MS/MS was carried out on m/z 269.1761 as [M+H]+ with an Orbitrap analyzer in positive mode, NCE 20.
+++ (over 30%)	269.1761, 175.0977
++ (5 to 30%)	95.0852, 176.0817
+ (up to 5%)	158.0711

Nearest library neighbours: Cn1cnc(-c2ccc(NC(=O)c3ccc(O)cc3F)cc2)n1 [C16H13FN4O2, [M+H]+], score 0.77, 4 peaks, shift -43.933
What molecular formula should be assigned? C16H20N4
Assign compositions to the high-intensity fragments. 175.0977 C9H11N4+; 158.0711 C9H8N3+; 95.0852 C7H11+
Groups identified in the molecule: secondary amine, benzene ring
Top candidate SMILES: c1ccc(-n2cnc(CNC3CC4CCC3C4)n2)cc1
